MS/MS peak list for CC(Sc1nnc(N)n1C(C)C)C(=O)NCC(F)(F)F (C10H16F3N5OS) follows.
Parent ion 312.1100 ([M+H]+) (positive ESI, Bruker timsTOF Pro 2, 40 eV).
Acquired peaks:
84.0559/0.04 106.0102/0.05 [C3H2F2NO+] 116.0155/0.04 [C4H6NOS+] 117.0233/0.08 [C2H5N4S+] 126.0154/0.07 126.0528/0.03 [C4H7F3N+] 143.0391/1.00 [C4H7N4S+] 171.0343/0.19 [C5H7N4OS+]
Ion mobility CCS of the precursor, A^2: 166.1
